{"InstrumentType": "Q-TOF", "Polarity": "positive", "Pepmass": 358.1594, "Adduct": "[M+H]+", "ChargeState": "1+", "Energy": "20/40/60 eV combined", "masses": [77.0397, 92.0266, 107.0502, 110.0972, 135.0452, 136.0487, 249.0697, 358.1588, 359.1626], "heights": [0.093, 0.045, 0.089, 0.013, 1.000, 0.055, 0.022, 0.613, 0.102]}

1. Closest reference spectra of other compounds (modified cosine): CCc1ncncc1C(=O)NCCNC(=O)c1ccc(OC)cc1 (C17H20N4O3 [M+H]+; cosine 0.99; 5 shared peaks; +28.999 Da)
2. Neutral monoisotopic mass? 357.1511
3. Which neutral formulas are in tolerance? C14H26F3N3S2 (+0.3 ppm), C19H23N3O2S (+2.9 ppm), C16H22ClF2N5 (-3.0 ppm), C11H19F4N7O2 (-4.2 ppm), C18H22F3NO3 (-8.6 ppm); 65 CHNOPSFCl formulas within 10 ppm
4. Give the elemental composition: C19H23N3O2S
5. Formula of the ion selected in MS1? C19H24N3O2S+
6. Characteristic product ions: 135.0452 = methylenedioxybenzyl or methoxybenzoyl, 77.0397 = phenyl
7. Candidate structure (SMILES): COc1ccc(C(=O)N(Cc2nccs2)C2CC23CCNCC3)cc1
